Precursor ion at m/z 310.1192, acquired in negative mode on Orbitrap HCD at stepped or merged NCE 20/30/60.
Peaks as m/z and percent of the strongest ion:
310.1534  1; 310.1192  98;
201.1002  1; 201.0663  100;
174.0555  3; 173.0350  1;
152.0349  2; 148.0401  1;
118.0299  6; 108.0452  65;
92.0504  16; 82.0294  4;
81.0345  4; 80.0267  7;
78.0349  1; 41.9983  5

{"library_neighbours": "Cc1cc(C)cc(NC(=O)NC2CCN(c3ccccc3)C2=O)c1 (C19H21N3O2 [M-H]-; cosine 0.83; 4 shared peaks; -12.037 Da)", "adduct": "[M-H]-", "neutral_mass": "311.1270", "formula": "C17H17N3O3", "smiles": "Cn1c(C(=O)Nc2ccc(C(=O)NC3CC3)cc2)cccc1=O"}
